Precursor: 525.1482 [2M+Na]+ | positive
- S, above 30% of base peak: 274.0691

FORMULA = C12H13NO5
PRECURSOR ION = C24H26N2NaO10+
FRAGMENTS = 274.0691 C12H13NNaO5+
RDBE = 7
SMILES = O=C(O)CCNC(=O)Cc1ccc2c(c1)OCO2
INSTRUMENT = Bruker timsTOF Pro 2
COLLISION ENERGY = 40 eV
CCS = 210.5
